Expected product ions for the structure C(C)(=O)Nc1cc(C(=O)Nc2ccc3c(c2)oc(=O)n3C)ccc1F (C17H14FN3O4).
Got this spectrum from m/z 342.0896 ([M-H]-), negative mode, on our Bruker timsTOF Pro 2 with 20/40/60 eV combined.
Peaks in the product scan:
110.0409 2
118.0303 2
119.0251 3
131.0379 3
132.0460 31
148.0279 18
161.0356 7
163.0514 2
175.0151 53
285.0562 3
294.0875 2
300.0802 12
307.0600 15
322.0840 100
342.0903 71
